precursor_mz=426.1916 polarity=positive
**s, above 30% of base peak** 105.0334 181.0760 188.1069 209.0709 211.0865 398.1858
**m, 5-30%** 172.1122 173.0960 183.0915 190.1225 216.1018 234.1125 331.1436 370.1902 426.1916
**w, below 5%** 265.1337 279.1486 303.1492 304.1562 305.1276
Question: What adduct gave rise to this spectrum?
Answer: [M+H]+
Question: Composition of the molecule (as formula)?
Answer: C25H23N5O2
Question: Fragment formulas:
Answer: 216.1018 C13H14NO2+, 188.1069 C12H14NO+, 173.0960 C12H13O+, 172.1122 C12H14N+, 105.0334 C7H5O+
Question: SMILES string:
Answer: O=C(c1ccccc1)C1CCN(C(=O)c2nnn(-c3ccccc3)c2-n2cccc2)CC1
Question: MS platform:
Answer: Orbitrap ID-X
Question: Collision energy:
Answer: NCE 15%
